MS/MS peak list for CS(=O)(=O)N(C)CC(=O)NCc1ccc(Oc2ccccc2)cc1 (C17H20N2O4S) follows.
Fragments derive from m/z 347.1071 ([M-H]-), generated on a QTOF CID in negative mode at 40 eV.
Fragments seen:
strong (>30%): 78.9862 [CH3O2S-] 169.0660 [C12H9O-] 269.1304 [C16H17N2O2-]
medium (5-30%): 63.9628 [O2S-] 93.0343 [C6H5O-]
weak (<5%): 108.0120 [C2H6NO2S-] 224.0706 [C14H10NO2-] 267.1144 [C16H15N2O2-]
CCS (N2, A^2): 189.2
